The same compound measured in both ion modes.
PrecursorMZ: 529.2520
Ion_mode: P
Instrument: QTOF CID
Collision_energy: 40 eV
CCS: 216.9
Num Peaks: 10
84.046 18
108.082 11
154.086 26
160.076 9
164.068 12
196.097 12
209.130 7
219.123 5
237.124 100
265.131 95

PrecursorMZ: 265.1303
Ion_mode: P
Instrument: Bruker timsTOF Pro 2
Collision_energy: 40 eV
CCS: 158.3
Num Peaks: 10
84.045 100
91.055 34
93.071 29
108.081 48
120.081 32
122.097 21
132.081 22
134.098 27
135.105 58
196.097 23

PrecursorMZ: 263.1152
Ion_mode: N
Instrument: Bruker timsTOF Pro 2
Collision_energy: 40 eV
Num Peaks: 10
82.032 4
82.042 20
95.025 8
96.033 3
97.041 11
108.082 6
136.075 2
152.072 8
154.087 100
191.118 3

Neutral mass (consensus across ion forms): 264.1224 from 529.2520 as [2M+H]+, 264.1230 from 265.1303 as [M+H]+, 264.1225 from 263.1152 as [M-H]-
formula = C12H16N4O3
fragments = from the [M+H]+ precursor, 120.081 C8H10N+, 108.081 C7H10N+, 93.071 C7H9+, 91.055 C7H7+, 84.045 C4H6NO+
smiles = C1CC2(C(=O)O)CCCC2N1C(=O)c1cn(C)nn1
